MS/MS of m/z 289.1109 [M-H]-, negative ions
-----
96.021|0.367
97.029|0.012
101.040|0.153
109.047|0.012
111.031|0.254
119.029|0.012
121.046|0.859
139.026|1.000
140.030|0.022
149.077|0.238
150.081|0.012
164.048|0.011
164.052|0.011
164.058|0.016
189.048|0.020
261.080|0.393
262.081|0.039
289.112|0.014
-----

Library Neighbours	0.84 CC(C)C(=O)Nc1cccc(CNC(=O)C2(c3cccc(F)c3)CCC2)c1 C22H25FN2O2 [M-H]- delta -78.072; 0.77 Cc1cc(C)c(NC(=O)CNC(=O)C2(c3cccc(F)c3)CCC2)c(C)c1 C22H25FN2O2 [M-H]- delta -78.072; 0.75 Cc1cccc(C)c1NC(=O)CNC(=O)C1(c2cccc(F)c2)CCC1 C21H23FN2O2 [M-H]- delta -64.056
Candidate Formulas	C14H15FN4O2 (+0.9 ppm), C10H20F2O7 (+1.6 ppm), C9H16ClFN8 (+3.9 ppm), C8H20ClFN4O4 (+8.5 ppm), C7H20FN4O5P (+9.1 ppm); 32 CHNOPSFCl formulas within 10 ppm
Formula	C14H15FN4O2
Neutral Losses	C2H4 (ethylene) to 261.080
Rdbe	9
Smiles	O=C(NCc1n[nH]c(=O)[nH]1)C1(c2cccc(F)c2)CCC1
Name	1-(3-fluorophenyl)-N-[(5-oxo-4,5-dihydro-1H-1,2,4-triazol-3-yl)methyl]cyclobutane-1-carboxamide
Instrument	Bruker timsTOF Pro 2
Collision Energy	40 eV
Ccs	172.8
